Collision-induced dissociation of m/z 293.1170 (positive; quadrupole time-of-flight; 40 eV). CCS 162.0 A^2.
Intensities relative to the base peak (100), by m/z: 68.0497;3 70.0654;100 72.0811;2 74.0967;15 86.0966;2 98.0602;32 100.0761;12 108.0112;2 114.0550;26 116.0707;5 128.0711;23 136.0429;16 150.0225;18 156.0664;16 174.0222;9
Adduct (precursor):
[M+H]+
Give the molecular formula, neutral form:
C11H20N2O5S
Structure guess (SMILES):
CCN(CC)S(=O)(=O)CC(=O)N1CCCC1C(=O)O
